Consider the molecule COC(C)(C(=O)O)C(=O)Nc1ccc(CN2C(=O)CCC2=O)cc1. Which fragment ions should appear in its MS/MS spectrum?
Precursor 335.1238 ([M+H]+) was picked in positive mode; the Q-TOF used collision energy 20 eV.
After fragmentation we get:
strong (>30%): 236.0919 257.0927
medium (5-30%): 106.0656 190.0868 192.1024
weak (<5%): 103.0391 205.0976 335.1231
